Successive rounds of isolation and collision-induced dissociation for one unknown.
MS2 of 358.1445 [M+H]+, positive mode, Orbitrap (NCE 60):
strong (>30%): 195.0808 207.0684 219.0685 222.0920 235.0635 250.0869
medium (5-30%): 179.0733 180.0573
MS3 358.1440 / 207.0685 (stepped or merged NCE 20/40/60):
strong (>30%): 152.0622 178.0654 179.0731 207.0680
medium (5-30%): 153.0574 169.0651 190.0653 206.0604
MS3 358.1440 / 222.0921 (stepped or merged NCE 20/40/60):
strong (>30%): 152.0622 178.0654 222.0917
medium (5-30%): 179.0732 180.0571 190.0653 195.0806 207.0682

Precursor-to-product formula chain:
C23H20NO3+, minus C9H11O2 gives C14H9NO+
C23H20NO3+, minus C8H8O2 gives C15H12NO+
1. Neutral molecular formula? C23H19NO3
2. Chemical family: Benzene and substituted derivatives / Diphenylmethanes
3. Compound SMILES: COc1ccc(C(=C2C(=O)Nc3ccccc32)c2ccc(OC)cc2)cc1
